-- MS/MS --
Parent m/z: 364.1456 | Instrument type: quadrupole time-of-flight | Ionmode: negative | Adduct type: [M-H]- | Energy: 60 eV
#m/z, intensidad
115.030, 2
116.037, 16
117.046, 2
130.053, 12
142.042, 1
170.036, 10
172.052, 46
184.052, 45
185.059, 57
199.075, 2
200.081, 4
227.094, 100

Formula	C16H23N5O3S
Smiles	CCN(CC)S(=O)(=O)N1CCN(C(=O)c2ccc3[nH]cnc3c2)CC1
